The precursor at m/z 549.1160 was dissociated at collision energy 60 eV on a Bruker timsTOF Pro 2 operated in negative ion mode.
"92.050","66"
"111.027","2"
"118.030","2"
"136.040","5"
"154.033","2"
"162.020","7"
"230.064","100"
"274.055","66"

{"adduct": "[2M-H]-", "neutral_mass": "275.0616", "formula": "C14H13NO3S", "fragments": "274.055 C14H12NO3S-, 230.064 C13H12NOS-, 92.050 C6H6N-", "smiles": "CC(C(=O)Nc1cccc(C(=O)O)c1)c1ccsc1"}
